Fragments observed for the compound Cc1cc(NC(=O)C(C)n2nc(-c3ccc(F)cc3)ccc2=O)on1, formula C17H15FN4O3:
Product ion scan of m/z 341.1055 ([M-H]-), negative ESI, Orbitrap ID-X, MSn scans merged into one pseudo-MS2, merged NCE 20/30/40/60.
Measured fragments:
41.998,84 | 95.030,30 | 175.044,999 | 176.052,76 | 217.077,456 | 341.104,160
